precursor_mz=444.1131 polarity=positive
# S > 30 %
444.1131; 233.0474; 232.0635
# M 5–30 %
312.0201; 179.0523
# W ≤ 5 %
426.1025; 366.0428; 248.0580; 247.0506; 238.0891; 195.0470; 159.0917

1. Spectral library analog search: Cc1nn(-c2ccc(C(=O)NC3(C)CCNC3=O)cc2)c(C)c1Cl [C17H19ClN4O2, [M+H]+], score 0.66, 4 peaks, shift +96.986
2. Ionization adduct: [M+H]+
3. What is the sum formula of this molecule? C22H22ClN3O3S
4. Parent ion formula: C22H23ClN3O3S+
5. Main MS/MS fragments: 233.0474 C12H10ClN2O+, 232.0635 C12H11ClN3+, 179.0523 C10H11OS+
6. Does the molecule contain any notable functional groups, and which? sulfonamide; benzene ring; aryl chloride
7. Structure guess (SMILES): O=c1ccc(-c2ccc(Cl)cc2)nn1CCNS(=O)(=O)c1ccc2c(c1)CCCC2
8. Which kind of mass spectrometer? Orbitrap ID-X
9. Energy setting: 20% (normalized)
